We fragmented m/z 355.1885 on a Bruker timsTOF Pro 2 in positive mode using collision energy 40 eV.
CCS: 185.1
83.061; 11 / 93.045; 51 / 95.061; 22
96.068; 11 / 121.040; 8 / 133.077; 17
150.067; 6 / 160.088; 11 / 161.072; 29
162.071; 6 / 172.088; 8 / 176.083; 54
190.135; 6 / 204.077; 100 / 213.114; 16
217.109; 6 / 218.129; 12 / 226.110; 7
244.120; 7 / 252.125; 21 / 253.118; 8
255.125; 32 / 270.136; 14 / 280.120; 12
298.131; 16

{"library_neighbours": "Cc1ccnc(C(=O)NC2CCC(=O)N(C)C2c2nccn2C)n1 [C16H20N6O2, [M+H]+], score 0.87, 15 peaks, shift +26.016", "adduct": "[M+H]+", "neutral_mass": "354.1804", "candidate_formulas": "C15H31FN2O2S2 (+0.4 ppm), C18H22N6O2 (+2.3 ppm), C20H31ClOS (+7.9 ppm), C12H27ClN6O4 (+8.4 ppm), C15H23F5N4 (-8.7 ppm); 51 CHNOPSFCl formulas within 10 ppm", "formula": "C18H22N6O2", "fragments": "204.077 C10H10N3O2+, 176.083 C9H10N3O+, 93.045 C5H5N2+", "groups": "amide; lactam; imidazole; pyrimidine", "smiles": "Cc1ccnc(C(=O)NC2CCC(=O)N(C3CC3)C2c2nccn2C)n1"}
